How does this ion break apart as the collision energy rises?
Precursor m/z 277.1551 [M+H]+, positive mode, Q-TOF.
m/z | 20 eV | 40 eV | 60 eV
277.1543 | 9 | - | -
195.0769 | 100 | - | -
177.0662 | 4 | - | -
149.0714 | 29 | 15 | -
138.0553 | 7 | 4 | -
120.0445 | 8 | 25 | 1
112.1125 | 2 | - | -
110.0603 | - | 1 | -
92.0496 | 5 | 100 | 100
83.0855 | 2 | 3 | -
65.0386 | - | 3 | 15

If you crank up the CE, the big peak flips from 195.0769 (C9H11N2O3+) to 92.0496 (C6H6N+).
Which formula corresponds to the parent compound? C15H20N2O3
Please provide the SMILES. C1CCC(N(CC(=O)O)C(=O)c2cccc(C)n2)CC1
Exam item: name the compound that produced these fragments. 2-[N-cyclohexyl-1-(6-methylpyridin-2-yl)formamido]acetic acid
